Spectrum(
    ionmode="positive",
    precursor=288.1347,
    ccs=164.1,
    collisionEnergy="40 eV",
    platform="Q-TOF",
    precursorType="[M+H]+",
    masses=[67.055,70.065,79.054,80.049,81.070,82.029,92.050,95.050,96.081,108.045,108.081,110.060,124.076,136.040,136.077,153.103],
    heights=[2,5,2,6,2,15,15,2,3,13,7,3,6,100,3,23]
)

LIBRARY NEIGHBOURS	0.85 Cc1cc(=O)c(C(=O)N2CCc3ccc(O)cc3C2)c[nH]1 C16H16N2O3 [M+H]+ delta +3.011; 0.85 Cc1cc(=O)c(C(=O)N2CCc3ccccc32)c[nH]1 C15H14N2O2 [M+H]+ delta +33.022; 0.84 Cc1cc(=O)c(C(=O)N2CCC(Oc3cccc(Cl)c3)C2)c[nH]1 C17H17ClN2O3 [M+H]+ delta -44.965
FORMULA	C15H17N3O3
SMILES	Cc1cc(C2CCCN2C(=O)c2cncc(C)c2O)on1
